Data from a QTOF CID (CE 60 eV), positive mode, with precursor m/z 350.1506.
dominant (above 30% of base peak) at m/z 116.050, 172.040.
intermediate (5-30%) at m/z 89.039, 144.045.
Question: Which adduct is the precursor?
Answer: [M+H]+
Question: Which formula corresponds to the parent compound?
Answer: C20H19N3O3
Question: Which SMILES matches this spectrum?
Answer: O=C(c1cccc2ccc(O)nc12)N1CCC(OCc2ccncc2)C1
